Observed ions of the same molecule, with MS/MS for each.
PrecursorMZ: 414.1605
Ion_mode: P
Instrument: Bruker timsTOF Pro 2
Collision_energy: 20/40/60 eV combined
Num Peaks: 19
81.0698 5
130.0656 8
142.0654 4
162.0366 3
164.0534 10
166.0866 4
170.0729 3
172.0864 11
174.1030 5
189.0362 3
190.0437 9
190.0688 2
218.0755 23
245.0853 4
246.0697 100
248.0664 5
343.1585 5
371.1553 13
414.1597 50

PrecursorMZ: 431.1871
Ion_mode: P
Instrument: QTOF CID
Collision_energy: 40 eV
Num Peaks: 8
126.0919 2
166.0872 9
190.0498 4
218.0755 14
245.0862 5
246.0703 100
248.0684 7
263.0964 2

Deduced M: 430.1798 from 414.1605 as [M+H-NH3]+; 430.1798 from 431.1871 as [M+H]+.
Q: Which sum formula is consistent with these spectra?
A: C20H26N6O3S
Q: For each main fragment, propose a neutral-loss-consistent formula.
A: from the [M+H]+ precursor, 246.0703 C12H12N3OS+; 245.0862 C12H13N4S+; 218.0755 C11H12N3S+; 190.0498 C10H8NO3+; 166.0872 C9H12NO2+
Q: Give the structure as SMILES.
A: CCc1ccccc1-n1cnnc1SCC(=O)NC1CCC(C(=O)NC(N)=O)CC1
